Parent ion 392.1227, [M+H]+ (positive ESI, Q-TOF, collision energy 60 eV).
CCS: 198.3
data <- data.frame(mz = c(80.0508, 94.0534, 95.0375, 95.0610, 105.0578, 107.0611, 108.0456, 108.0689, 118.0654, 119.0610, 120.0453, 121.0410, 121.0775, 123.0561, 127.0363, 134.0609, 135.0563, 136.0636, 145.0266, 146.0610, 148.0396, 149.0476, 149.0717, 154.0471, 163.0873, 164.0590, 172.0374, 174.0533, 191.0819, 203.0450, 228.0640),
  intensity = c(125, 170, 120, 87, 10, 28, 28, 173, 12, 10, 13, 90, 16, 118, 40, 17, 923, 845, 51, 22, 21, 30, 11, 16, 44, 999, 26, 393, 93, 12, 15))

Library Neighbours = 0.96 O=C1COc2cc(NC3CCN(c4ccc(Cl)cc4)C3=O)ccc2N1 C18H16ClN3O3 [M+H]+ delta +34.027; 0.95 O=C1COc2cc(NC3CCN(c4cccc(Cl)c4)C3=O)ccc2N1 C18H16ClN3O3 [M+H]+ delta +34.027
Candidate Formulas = C19H16F3N3O3 (+2.7 ppm), C10H22FN5O8S (-4.8 ppm), C15H23FN3O4PS (+6.0 ppm), C18H24ClF2NO2S (-7.7 ppm), C12H24Cl2FN5O4 (-9.0 ppm); 139 CHNOPSFCl formulas within 10 ppm
Formula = C19H16F3N3O3
Smiles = O=C1COc2cc(NC3CCN(c4ccc(C(F)(F)F)cc4)C3=O)ccc2N1
